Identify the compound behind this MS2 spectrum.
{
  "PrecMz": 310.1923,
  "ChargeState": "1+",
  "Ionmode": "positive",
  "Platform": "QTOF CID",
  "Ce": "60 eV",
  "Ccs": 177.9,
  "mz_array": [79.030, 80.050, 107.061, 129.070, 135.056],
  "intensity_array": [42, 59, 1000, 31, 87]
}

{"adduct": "[M+H]+", "formula": "C19H23N3O", "smiles": "Cc1ccc(C2CCCN2C(=O)CCc2ncccn2)cc1C"}
